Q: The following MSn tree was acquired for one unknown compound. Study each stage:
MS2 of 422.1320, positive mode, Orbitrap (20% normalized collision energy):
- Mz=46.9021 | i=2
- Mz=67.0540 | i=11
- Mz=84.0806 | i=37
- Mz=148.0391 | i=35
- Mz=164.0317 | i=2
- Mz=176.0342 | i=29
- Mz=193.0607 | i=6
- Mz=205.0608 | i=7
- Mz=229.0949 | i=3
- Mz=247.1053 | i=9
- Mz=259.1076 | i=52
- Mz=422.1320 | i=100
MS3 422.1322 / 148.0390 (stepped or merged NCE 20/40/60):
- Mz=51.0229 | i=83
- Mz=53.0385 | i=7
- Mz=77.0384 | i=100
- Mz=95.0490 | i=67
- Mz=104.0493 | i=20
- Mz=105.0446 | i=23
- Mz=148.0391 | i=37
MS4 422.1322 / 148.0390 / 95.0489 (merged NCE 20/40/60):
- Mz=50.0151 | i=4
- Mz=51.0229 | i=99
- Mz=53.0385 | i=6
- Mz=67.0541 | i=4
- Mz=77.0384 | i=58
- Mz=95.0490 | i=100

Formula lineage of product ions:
C20H19F3N3O4+, minus C12H13F3N2O2 gives C8H6NO2+
- Give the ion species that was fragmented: [M+H]+
- Provide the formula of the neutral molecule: C20H18F3N3O4
- Proposed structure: O=C(Cn1c(=O)oc2ccccc21)N1CCC(COc2cccc(C(F)(F)F)n2)C1
